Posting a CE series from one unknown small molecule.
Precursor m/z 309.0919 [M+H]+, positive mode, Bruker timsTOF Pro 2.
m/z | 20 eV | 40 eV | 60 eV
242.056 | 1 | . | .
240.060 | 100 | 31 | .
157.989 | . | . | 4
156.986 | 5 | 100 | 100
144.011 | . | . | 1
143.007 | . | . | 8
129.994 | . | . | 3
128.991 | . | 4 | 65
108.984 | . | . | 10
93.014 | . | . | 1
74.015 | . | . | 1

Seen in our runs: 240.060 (C12H12ClFNO+) tops the low-energy scan, 156.986 (C7H3ClFO+) tops the high-energy scan.
- What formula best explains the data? C14H14ClFN4O
- Propose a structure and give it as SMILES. O=C(c1ccc(F)cc1Cl)N1CCCC1Cn1ccnn1
- Best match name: 1-{[(2S)-1-(2-chloro-4-fluorobenzoyl)pyrrolidin-2-yl]methyl}-1H-1,2,3-triazole
